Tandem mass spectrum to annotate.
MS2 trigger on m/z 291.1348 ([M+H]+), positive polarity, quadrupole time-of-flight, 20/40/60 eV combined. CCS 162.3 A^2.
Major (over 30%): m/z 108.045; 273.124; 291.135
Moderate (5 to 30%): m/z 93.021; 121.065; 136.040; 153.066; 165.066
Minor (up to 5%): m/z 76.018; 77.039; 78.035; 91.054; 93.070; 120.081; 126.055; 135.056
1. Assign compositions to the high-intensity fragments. 273.124 C15H17N2O3+, 165.066 C8H9N2O2+, 136.040 C7H6NO2+, 108.045 C6H6NO+, 93.021 C5H3NO+
2. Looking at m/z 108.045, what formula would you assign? C6H6NO+
3. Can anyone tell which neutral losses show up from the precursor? H2O (water) to 273.124
4. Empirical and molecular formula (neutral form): C15H18N2O4
5. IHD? 8
6. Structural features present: carboxylic acid, amide, methoxy, pyridine, piperidine
7. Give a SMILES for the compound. COc1ccnc(C(=O)N2CCC3(CC2)CC3C(=O)O)c1
